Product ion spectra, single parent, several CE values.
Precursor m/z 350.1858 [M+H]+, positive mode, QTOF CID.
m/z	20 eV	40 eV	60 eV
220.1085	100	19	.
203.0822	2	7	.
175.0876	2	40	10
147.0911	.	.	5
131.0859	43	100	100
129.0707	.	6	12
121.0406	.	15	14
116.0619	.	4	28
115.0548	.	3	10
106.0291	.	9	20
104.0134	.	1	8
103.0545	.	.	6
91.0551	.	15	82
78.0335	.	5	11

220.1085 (C11H14N3O2+) dominates at low energy and 131.0859 (C10H11+) at high energy.
1. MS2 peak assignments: 220.1085 C11H14N3O2+; 175.0876 C10H11N2O+; 131.0859 C10H11+; 129.0707 C10H9+; 121.0406 C6H5N2O+; 116.0619 C9H8+; 115.0548 C9H7+; 106.0291 C6H4NO+
2. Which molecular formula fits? C21H23N3O2
3. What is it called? 6-(pyrrolidine-1-carbonyl)-N-(1,2,3,4-tetrahydronaphthalen-1-yl)pyridine-2-carboxamide
4. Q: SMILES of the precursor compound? O=C(NC1CCCc2ccccc21)c1cccc(C(=O)N2CCCC2)n1
